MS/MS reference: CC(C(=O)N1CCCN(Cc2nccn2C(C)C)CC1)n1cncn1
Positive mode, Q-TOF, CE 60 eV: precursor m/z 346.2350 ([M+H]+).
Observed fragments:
DOMINANT (over 30%): 81.045 [C4H5N2+]
INTERMEDIATE (5 to 30%): 193.109 [C9H13N4O+],123.092 [C7H11N2+],98.060 [C5H8NO+],96.056 [C4H6N3+]
MINOR (up to 5%): 124.076 [C7H10NO+],70.066 [C4H8N+]
